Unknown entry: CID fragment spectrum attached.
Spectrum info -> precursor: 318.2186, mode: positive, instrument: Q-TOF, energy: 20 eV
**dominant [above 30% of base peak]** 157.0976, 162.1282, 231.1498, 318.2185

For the [M+H]+ case the neutral comes to 318.2186 - 1.0073 = 317.2113 Da.
Within 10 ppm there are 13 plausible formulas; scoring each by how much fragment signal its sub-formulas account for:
C18H27N3O2 +3.1 ppm, 100%
C8H25F2N9O2 +4.4 ppm, 53%
C11H24FN9O +8.0 ppm, 53%
Note: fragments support C18H27N3O2 best. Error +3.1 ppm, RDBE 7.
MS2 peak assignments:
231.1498 C14H19N2O+, loss of morpholine (C4H9NO)
162.1282 C11H16N+, loss of C7H12N2O2
157.0976 C7H13N2O2+, loss of C11H15N
Our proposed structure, C(CN1CCOCC1)NC(=O)N1CC(c2ccccc2)CC1C, matches the formula C18H27N3O2.
